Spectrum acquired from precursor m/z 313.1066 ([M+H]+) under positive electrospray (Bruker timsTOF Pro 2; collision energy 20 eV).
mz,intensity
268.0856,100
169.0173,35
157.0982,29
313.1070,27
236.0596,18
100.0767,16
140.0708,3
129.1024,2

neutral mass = 312.0989
precursor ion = C13H18ClN4O3+
fragments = 268.0856 C12H15ClN3O2+; 236.0596 C11H11ClN3O+; 169.0173 C7H6ClN2O+; 157.0982 C7H13N2O2+; 100.0767 C5H10NO+
neutral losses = CH3NO (formamide (or NH3 + CO)) to 268.0856
formula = C13H17ClN4O3
rdbe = 7
groups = amide; methoxy; tertiary amine; pyridine; pyrrolidine; aryl chloride
name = (2S,4S)-1-{[(5-chloropyridin-2-yl)carbamoyl]methyl}-4-methoxypyrrolidine-2-carboxamide
smiles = COC1CC(C(N)=O)N(CC(=O)Nc2ccc(Cl)cn2)C1
